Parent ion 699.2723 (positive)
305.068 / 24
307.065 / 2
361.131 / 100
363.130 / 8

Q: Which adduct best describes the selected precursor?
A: [2M+Na]+
Q: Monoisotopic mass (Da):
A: 338.1413
Q: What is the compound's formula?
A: C15H22N4O3S
Q: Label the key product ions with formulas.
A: 305.068 C11H14N4NaO3S+
Q: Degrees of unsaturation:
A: 7
Q: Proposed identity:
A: 1-methyl-N-[2-(2-methylpropane-2-sulfonyl)ethyl]-5-(1H-pyrrol-1-yl)-1H-pyrazole-4-carboxamide
Q: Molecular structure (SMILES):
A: Cn1ncc(C(=O)NCCS(=O)(=O)C(C)(C)C)c1-n1cccc1
Q: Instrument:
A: Bruker timsTOF Pro 2
Q: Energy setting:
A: 40 eV
Q: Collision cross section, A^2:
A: 250.5
